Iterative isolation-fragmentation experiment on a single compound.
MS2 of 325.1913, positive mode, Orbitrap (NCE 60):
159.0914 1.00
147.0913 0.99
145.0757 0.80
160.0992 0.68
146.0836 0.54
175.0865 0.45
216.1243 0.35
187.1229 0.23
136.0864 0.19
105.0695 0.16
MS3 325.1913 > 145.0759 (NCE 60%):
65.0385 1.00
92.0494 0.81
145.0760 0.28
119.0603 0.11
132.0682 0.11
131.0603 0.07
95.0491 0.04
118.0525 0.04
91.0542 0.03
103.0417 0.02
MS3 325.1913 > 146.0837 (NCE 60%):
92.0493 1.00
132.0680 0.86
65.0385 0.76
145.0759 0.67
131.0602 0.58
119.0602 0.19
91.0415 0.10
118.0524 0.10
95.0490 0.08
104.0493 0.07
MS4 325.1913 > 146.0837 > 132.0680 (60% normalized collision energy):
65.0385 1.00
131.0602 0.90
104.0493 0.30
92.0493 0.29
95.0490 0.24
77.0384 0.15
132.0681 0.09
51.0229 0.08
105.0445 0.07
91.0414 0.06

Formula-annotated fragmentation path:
C20H25N2O2+ -(C11H16O2)-> C9H9N2+
C20H25N2O2+ -(C11H15O2)-> C9H10N2+ -(CH2)-> C8H8N2+
Q: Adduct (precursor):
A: [M+H]+
Q: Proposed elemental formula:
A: C20H24N2O2
Q: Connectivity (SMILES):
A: CCc1nc2ccccc2n1CC(O)COc1ccc(C)c(C)c1
